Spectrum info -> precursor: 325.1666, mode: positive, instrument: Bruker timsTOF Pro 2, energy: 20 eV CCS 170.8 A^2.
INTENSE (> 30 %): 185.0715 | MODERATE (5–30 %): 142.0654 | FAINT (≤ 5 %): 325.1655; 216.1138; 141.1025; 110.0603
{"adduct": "[M+H]+", "neutral_mass": "324.1586", "formula": "C18H20N4O2", "smiles": "C(NC(=O)N(C)Cc1c(C)noc1C)c1cccc2cccnc12", "name": "3-[(3,5-dimethyl-1,2-oxazol-4-yl)methyl]-3-methyl-1-[(quinolin-8-yl)methyl]urea"}
